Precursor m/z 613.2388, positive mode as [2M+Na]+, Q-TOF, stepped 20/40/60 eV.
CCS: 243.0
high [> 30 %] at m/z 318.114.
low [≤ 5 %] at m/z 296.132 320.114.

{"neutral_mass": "295.1242", "formula": "C15H21NO3S", "fragments": "318.114 C15H21NNaO3S+"}
